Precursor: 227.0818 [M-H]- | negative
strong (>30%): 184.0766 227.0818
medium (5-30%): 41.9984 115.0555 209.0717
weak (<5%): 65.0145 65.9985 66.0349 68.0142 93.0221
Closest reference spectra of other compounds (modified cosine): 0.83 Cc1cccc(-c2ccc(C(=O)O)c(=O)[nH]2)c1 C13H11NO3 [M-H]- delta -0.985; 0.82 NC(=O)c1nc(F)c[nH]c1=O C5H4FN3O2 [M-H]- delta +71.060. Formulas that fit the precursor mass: C10H16ClF3 (-0.8 ppm), C6H9FN8O (+3.2 ppm), C13H12N2O2 (-3.5 ppm); 6 CHNOPSFCl formulas within 5 ppm. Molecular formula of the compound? C13H12N2O2. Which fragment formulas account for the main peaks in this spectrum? 209.0717 C13H9N2O-; 184.0766 C12H10NO-; 41.9984 CNO-. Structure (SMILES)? NC(=O)c1c[nH]c(Cc2ccccc2)cc1=O. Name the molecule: Aspernigrin A. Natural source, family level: Trichocomaceae. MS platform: Orbitrap ID-X. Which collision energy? stepped or merged NCE 20/45/60.
